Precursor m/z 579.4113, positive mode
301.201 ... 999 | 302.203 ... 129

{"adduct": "[2M+Na]+", "formula": "C15H26N4O", "precursor_ion": "C30H52N8NaO2+", "fragments": "301.201 C15H26N4NaO+", "instrument": "Bruker timsTOF Pro 2", "collision_energy": "20 eV", "ccs": "253.4"}
